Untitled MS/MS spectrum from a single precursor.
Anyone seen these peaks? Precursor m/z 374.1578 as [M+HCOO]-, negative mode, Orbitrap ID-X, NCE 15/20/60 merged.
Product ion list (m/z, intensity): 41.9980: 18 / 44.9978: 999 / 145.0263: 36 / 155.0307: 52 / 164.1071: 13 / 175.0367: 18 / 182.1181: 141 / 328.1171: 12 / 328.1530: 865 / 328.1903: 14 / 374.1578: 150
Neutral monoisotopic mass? 329.1603. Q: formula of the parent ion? C18H23F3NO4-. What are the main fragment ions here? 328.1530 C17H21F3NO2-, 182.1181 C10H16NO2-, 145.0263 C7H4F3-. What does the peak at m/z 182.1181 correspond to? C10H16NO2-. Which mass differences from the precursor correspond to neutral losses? CH2O2 (formic acid from the adduct) to 328.1530. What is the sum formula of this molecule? C17H22F3NO2. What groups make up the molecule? amide; alcohol; benzene ring; trifluoromethyl. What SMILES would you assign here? C1CCCC(CC(=O)NCC(O)c2ccc(C(F)(F)F)cc2)C1.
